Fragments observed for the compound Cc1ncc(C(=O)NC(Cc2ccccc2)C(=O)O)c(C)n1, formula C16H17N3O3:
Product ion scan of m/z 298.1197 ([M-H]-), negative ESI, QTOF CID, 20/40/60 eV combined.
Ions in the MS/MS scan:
WEAK (≤ 5 %):
116.050 [C8H6N-]; 146.060 [C9H8NO-]; 163.074; 252.114 [C15H14N3O-]
MEDIUM (5–30 %):
118.065 [C8H8N-]; 147.044 [C9H7O2-]; 150.067 [C7H8N3O-]; 162.067 [C8H8N3O-]
STRONG (> 30 %):
107.062 [C6H7N2-]; 254.130 [C15H16N3O-]; 298.121 [C16H16N3O3-]
